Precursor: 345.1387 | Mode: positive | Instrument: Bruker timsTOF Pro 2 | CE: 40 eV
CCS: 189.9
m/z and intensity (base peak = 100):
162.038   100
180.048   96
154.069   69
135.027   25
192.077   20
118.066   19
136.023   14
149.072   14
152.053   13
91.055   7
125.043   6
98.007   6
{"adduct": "[M+H]+", "candidate_formulas": "C17H20N4O2S (+2.1 ppm), C16H22ClF5 (-4.6 ppm), C12H20F4N4OS (+5.9 ppm), C14H22Cl2N6 (+9.1 ppm), C14H21F5N2S (-9.1 ppm); 74 CHNOPSFCl formulas within 10 ppm", "formula": "C17H20N4O2S", "precursor_ion": "C17H21N4O2S+", "fragments": "192.077 C9H10N3O2+; 180.048 C9H10NOS+; 162.038 C9H8NS+; 154.069 C8H12NS+; 152.053 C8H10NS+; 149.072 C8H9N2O+; 136.023 C7H6NS+; 135.027 C8H7S+", "smiles": "CN(C)C(=O)c1ccnc(NC(=O)c2scnc2C2CCCC2)c1"}
